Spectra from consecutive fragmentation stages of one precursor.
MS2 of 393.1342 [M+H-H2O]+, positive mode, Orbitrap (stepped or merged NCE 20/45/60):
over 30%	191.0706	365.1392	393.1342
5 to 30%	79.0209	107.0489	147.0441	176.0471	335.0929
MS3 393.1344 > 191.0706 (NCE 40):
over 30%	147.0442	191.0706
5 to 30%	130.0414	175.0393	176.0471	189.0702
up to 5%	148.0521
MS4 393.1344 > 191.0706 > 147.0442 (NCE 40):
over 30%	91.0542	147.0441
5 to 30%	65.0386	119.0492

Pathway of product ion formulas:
C23H21O6+ -(C12H10O3)-> C11H11O3+ -(C2H4O)-> C9H7O2+
Formula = C23H22O7
Class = Rotenoids
Smiles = COc1cc2c(cc1OC)C1(O)C(=O)c3ccc4c(c3OC1CO2)C1C(O4)C1(C)C
Name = Sarcolobine
